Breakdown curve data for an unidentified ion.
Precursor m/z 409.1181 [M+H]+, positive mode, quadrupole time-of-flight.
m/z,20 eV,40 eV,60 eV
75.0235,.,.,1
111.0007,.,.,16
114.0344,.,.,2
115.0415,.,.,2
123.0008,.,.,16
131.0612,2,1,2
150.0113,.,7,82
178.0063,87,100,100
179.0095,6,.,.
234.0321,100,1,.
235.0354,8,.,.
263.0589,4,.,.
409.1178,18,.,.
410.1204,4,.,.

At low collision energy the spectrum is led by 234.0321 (C12H9ClNO2+); at high energy, 178.0063 (C9H5ClNO+) takes over.
1. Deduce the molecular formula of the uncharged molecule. C20H17ClN6O2
2. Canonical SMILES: c1cccc(-n2nnnc2CNC(=O)c2c(-c3ccccc3Cl)noc2CC)c1
